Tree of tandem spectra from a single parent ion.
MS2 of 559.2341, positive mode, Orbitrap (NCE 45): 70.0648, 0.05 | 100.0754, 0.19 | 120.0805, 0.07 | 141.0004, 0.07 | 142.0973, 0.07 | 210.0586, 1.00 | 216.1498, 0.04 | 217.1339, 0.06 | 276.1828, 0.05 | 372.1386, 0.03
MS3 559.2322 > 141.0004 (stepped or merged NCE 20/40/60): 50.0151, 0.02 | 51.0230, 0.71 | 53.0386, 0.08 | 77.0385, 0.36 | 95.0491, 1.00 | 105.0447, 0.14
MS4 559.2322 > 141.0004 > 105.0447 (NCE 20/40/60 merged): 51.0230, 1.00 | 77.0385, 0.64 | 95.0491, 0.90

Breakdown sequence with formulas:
C26H35N6O6S+ -(C20H30N6O4)-> C6H5O2S+
Ion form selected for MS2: [M+H]+
Formula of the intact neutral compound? C26H34N6O6S
SMILES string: NC(N)=NCCCCC(=O)Nc1ccc(CC(NC(=O)C2CCCN2S(=O)(=O)c2ccccc2)C(=O)O)cc1
